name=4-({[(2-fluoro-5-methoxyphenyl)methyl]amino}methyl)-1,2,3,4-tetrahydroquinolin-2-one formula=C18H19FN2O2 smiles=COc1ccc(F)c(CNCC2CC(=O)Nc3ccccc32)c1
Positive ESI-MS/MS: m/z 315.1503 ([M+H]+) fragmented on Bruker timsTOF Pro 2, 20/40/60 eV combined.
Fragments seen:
315.1505 (17), 256.1130 (2), 160.0764 (20), 142.0660 (3), 139.0563 (100), 132.0820 (7), 124.0330 (3), 118.0659 (19), 117.0581 (4), 115.0555 (4), 109.0458 (32), 96.0379 (10), 95.0297 (2), 91.0551 (8), 83.0301 (11)
